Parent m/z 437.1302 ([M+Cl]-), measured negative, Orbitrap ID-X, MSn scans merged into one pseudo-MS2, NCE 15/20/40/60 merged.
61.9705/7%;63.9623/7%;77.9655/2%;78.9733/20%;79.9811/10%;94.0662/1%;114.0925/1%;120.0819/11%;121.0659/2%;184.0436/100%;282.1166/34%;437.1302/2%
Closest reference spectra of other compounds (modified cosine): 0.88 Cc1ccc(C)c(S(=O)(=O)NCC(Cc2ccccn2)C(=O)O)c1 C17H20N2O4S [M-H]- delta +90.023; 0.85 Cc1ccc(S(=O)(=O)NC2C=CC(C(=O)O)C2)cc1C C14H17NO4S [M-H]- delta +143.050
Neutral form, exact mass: 402.1613
Candidate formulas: C16H27ClN6O2S (+0.8 ppm), C21H26N2O4S (-1.3 ppm), C13H28ClFN6O3S (-2.0 ppm), C12H26N4O11 (+2.5 ppm), C20H29F2O2PS (+3.5 ppm); 68 CHNOPSFCl formulas within 5 ppm
What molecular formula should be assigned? C21H26N2O4S
Major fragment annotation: 282.1166 C14H20NO3S-; 184.0436 C8H10NO2S-; 120.0819 C8H10N-; 79.9811 H2NO2S-; 78.9733 HNO2S-
To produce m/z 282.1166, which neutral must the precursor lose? C7H6ClNO
In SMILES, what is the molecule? Cc1ccc(C)c(S(=O)(=O)NC2CCCC(OC(=O)Nc3ccccc3)C2)c1
